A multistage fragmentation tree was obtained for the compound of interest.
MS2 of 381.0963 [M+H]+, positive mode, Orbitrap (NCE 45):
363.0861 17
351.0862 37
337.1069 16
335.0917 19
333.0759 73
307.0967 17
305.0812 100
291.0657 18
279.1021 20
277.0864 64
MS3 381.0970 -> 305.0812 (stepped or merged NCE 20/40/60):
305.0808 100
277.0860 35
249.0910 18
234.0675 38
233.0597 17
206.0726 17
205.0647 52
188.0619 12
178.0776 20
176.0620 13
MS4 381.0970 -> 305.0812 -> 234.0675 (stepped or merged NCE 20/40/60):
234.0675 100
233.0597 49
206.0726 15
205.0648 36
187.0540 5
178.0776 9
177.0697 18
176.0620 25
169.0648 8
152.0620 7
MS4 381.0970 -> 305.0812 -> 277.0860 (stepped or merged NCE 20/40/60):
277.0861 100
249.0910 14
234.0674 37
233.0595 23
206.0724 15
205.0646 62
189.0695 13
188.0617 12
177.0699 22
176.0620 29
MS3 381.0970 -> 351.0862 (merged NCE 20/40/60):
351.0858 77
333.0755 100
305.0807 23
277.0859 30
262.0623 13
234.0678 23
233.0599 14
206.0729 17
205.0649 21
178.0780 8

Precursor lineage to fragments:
C21H17O7+ -(C2H4O3)-> C19H13O4+ -(CO)-> C18H13O3+
C21H17O7+ -(CH2O)-> C20H15O6+
Suggest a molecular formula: C21H16O7. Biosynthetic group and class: Shikimates and Phenylpropanoids / Lignans / Arylnaphthalene and aryltetralin lignans. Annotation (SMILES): COc1cc2c(O)c3c(c(-c4ccc5c(c4)OCO5)c2cc1OC)C(=O)OC3. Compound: Diphyllin. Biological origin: Cleistanthus collinus, Justicia procumbens, among others.
